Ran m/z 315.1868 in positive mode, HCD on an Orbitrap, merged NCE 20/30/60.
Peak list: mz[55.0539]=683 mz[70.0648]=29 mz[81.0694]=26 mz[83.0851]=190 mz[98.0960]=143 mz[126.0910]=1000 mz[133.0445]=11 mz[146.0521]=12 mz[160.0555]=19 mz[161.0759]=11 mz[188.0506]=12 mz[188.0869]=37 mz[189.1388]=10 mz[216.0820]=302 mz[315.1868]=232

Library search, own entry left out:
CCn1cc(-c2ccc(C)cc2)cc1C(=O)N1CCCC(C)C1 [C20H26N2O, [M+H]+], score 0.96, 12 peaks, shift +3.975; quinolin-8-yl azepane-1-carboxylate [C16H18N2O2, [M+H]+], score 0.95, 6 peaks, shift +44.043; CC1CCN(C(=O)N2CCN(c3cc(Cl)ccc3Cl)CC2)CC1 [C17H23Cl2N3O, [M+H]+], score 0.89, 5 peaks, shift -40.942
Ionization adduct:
[M+H]+
Monoisotopic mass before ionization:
314.1794
Give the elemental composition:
C19H23FN2O
Compute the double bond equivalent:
9
Name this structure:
1-[1-ETHYL-4-(4-FLUOROPHENYL)-1H-PYRROLE-2-CARBONYL]AZEPANE
Putative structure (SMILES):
CCn1cc(-c2ccc(F)cc2)cc1C(=O)N1CCCCCC1
